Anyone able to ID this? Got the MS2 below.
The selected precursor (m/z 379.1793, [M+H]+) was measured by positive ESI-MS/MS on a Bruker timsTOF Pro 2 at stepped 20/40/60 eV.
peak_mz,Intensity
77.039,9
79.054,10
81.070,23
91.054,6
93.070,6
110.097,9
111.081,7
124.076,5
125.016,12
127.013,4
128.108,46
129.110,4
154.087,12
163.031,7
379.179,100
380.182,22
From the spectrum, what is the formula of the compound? C20H27ClN2O3
In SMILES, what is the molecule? O=C(NCC1(c2cccc(Cl)c2)CCOCC1)N1CC(C2CCOC2)C1
